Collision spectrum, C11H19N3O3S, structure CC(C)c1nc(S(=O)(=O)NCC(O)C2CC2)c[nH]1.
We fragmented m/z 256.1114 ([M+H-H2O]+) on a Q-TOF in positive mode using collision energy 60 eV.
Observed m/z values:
[122.0719, 10] [110.0846, 4]
[102.0396, 3] [95.0626, 9]
[94.0532, 18] [84.0825, 11]
[83.0286, 3] [82.0654, 100]
[78.0338, 4] [67.0422, 10]
Ion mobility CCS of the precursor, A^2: 163.4
